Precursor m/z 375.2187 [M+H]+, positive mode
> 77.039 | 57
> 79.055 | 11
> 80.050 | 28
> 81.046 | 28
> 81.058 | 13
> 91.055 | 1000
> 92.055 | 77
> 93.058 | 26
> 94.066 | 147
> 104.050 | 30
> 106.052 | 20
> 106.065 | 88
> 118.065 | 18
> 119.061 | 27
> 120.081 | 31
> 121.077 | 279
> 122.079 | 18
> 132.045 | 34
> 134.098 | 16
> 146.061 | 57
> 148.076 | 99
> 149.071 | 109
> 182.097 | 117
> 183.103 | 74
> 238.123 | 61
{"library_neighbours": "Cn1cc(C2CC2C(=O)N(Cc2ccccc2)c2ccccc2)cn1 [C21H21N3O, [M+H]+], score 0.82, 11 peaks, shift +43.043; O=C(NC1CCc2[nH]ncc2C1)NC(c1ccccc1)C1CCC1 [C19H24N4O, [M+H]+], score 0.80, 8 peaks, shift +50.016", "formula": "C23H26N4O", "rdbe": "13", "smiles": "c1(C(=O)NC2CCc3[nH]ncc3C2)ccc(N(CC)Cc2ccccc2)cc1", "instrument": "Bruker timsTOF Pro 2", "collision_energy": "60 eV", "ccs": "203.3"}
